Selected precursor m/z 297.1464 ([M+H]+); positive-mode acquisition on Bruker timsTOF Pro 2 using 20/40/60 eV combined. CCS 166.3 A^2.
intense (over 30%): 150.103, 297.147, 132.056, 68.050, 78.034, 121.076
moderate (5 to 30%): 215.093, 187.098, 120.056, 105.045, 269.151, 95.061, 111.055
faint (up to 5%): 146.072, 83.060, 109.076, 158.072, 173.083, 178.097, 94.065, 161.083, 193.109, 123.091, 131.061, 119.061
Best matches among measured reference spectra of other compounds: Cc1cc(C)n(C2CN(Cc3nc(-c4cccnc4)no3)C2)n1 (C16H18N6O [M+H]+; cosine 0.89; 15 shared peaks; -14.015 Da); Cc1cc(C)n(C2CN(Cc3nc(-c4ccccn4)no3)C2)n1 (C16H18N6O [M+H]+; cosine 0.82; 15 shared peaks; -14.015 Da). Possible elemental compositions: C15H16N6O (+1.9 ppm), C20H18F2 (+5.0 ppm), C13H26FO2PS (+5.4 ppm); 31 CHNOPSFCl formulas within 10 ppm. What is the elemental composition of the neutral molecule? C15H16N6O. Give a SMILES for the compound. n1c(-c2cccnc2)noc1CN1CC(n2cc(C)cn2)C1.
